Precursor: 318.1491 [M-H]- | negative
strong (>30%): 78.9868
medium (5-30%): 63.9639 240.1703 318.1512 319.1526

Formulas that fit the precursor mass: C16H22ClN5 (0.0 ppm), C13H25N3O4S (-0.6 ppm), C11H22FN7OS (-8.4 ppm); 32 CHNOPSFCl formulas within 10 ppm
Top-ranked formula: C13H25N3O4S
Translate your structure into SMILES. CN(CC(=O)NC1CCCC1N1CCC(O)C1)S(C)(=O)=O
Best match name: N-[(1R,2S)-2-(3-hydroxypyrrolidin-1-yl)cyclopentyl]-2-(N-methylmethanesulfonamido)acetamide
Instrument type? Bruker timsTOF Pro 2
CE: 20/40/60 eV combined
CCS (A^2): 172.3
